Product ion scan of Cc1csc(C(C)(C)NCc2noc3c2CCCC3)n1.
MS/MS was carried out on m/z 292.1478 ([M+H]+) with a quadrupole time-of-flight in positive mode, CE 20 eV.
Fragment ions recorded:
strong (>30%): 140.053 [C7H10NS+]
medium (5-30%): 142.050 153.103 [C8H13N2O+] 193.134 [C11H17N2O+]
Collision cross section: 167.1
